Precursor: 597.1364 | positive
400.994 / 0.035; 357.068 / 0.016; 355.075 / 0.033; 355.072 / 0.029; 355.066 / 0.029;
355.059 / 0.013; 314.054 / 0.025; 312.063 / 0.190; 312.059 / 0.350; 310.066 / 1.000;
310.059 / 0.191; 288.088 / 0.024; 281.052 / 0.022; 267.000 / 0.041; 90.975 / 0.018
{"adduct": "[2M+Na]+", "formula": "C13H18ClNO2S", "precursor_ion": "C26H36Cl2N2NaO4S2+", "instrument": "Bruker timsTOF Pro 2", "collision_energy": "40 eV", "ccs": "244.6"}
